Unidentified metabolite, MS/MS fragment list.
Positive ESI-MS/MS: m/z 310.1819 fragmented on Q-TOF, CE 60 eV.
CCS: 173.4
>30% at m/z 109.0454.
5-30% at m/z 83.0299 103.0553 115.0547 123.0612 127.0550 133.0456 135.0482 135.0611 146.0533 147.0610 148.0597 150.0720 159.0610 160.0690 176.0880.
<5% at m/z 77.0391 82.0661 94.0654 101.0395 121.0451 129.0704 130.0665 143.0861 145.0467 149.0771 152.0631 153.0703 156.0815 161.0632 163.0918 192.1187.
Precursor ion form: [M+H]+. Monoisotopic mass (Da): 309.1740. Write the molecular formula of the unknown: C17H24FNO3. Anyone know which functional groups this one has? amide; alcohol; benzene ring; piperidine; aryl fluoride. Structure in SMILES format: CC(C)C(O)C(=O)N1CCC(O)(Cc2ccccc2F)CC1. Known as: (2R)-1-{4-[(2-fluorophenyl)methyl]-4-hydroxypiperidin-1-yl}-2-hydroxy-3-methylbutan-1-one.
